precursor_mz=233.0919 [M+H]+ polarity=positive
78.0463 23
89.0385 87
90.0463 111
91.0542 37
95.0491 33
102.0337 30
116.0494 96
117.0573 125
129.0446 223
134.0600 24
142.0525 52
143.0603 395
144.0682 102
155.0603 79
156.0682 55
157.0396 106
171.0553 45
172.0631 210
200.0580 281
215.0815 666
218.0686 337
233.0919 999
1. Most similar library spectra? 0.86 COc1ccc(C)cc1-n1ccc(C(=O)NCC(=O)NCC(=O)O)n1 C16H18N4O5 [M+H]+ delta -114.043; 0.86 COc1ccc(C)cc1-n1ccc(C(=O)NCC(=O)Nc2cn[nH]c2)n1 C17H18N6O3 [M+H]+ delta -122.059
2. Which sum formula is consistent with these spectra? C12H12N2O3
3. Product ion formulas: 218.0686 C11H10N2O3+, 215.0815 C12H11N2O2+, 200.0580 C11H8N2O2+, 172.0631 C10H8N2O+, 157.0396 C9H5N2O+, 144.0682 C9H8N2+, 143.0603 C9H7N2+, 90.0463 C7H6+
4. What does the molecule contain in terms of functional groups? carboxylic acid, methoxy, benzene ring, pyrazole
5. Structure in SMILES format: COc1ccc(C)cc1-n1ccc(C(=O)O)n1
6. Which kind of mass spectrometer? Orbitrap ID-X, MSn scans merged into one pseudo-MS2
7. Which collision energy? merged NCE 15/20/40/45/60
